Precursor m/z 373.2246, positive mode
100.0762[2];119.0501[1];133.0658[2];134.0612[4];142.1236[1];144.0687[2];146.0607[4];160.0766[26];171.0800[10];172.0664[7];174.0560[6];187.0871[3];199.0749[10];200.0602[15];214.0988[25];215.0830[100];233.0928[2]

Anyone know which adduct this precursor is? [M+H]+
Possible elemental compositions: C19H36Cl2F2 (+3.0 ppm), C20H28N4O3 (+3.2 ppm), C18H25FN8 (-3.5 ppm), C16H34ClFN2O4 (-4.8 ppm), C14H33FN4O4S (-8.9 ppm); 48 CHNOPSFCl formulas within 10 ppm
Formula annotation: C20H28N4O3
Structure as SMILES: C1CN(CC(C)CNC(=O)c2nc(-c3cccc(OC)c3)[nH]c2C)CCO1
MS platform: Bruker timsTOF Pro 2
Which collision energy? 60 eV
CCS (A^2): 197.5
